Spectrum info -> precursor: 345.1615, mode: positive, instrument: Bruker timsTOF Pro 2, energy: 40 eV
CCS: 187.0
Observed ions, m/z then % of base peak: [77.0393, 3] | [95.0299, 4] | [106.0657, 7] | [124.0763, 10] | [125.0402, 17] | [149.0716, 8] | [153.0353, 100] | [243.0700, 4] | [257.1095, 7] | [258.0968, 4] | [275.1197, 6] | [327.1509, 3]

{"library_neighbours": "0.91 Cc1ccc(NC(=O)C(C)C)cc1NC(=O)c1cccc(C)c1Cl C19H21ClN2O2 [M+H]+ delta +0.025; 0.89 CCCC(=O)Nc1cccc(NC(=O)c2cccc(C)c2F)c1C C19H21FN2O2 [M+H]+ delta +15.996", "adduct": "[M+H]+", "neutral_mass": "344.1536", "candidate_formulas": "C13H29ClN2O4S (+1.6 ppm), C19H21FN2O3 (+1.8 ppm), C11H28N4O4S2 (-2.8 ppm); 62 CHNOPSFCl formulas within 10 ppm", "formula": "C19H21FN2O3", "fragments": "275.1197 C15H16FN2O2+; 257.1095 C15H14FN2O+; 153.0353 C8H6FO2+; 125.0402 C7H6FO+; 106.0657 C7H8N+", "groups": "amide, methoxy, benzene ring, aryl fluoride", "smiles": "COc1cc(C(=O)Nc2cc(NC(=O)C(C)C)ccc2C)ccc1F"}
